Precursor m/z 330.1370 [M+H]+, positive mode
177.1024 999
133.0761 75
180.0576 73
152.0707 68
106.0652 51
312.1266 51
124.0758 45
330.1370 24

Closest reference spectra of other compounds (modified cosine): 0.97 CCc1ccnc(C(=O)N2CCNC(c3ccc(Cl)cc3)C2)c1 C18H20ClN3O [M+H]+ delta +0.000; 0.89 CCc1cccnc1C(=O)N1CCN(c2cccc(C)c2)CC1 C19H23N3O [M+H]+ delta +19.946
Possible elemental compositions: C13H17F2N5O3 (-0.7 ppm), C18H20ClN3O (+0.7 ppm), C16H16FN5O2 (+2.8 ppm), C16H24FNOS2 (+4.2 ppm); 22 CHNOPSFCl formulas within 5 ppm
MolecularFormula: C18H20ClN3O
Label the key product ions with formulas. 312.1266 C18H19ClN3+, 180.0576 C10H11ClN+, 177.1024 C10H13N2O+, 133.0761 C8H9N2+, 106.0652 C7H8N+
Can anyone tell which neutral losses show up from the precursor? H2O (water) to 312.1266
Candidate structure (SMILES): C1CNCC(c2cccc(Cl)c2)N1C(=O)c1ncccc1CC
MS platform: Orbitrap ID-X
Energy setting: NCE 30
